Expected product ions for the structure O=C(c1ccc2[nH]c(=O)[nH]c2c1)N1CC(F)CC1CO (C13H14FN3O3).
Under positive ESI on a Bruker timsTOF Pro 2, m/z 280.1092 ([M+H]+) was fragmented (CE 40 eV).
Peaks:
102.0704 : 8% C5H9FN+, 105.0439 : 7% C6H5N2+, 133.0400 : 67% C7H5N2O+, 161.0349 : 100% C8H5N2O2+
Ion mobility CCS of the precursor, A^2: 235.2
